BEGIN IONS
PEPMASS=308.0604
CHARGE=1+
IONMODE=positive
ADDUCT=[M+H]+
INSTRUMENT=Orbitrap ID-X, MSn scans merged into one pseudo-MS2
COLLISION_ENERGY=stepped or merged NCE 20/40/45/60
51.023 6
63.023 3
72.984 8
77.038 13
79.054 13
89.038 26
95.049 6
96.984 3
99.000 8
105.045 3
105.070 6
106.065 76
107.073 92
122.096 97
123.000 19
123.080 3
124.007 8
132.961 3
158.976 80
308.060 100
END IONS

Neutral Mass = 307.0531
Formula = C16H15Cl2NO
Precursor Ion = C16H16Cl2NO+
Smiles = Cc1ccc(C)c(NC(=O)Cc2c(Cl)cccc2Cl)c1
